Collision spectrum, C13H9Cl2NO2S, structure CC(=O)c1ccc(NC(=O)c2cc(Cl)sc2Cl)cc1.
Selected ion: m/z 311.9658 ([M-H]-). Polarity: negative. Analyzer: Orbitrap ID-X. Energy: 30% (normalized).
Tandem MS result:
m/z (Th), Int., annotation
114.941, 100, C4ClS-
150.917, 2, C4HCl2S-
160.040, 10, C9H6NO2-
216.021, 7, 
311.965, 4, C13H8Cl2NO2S-
